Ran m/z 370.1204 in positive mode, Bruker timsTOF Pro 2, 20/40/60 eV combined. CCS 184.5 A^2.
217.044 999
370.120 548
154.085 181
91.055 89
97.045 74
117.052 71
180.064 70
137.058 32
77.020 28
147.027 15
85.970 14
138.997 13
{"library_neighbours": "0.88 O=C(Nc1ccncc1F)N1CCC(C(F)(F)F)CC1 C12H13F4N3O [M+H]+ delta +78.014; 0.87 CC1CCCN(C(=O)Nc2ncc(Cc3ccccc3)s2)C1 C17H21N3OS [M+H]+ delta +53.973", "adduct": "[M+H]+", "candidate_formulas": "C16H17F2N3O5 (-1.4 ppm), C8H19ClF3N7O4 (-2.1 ppm), C17H18F3N3OS (+2.3 ppm), C12H25ClN5O2PS (-6.5 ppm), C16H17F6NO2 (-8.7 ppm); 109 CHNOPSFCl formulas within 10 ppm", "formula": "C17H18F3N3OS", "groups": "urea; benzene ring; piperidine; thiazole; trifluoromethyl", "smiles": "O=C(Nc1ncc(Cc2ccccc2)s1)N1CCCC(C(F)(F)F)C1"}
